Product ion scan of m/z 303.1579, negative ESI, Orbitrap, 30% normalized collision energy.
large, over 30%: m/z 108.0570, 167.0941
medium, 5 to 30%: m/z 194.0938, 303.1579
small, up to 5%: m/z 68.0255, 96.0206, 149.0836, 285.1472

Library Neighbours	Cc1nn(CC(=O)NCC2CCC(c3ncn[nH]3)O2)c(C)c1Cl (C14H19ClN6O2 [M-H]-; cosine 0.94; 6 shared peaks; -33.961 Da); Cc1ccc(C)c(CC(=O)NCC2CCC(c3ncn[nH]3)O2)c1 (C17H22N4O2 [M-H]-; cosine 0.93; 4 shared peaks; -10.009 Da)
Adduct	[M-H]-
Formula	C14H20N6O2
Fragments	194.0938 C9H12N3O2-; 167.0941 C7H11N4O-; 108.0570 C5H6N3-
Smiles	C1(c2ncn[nH]2)CCC(CNC(=O)Cn2nc(C)cc2C)O1
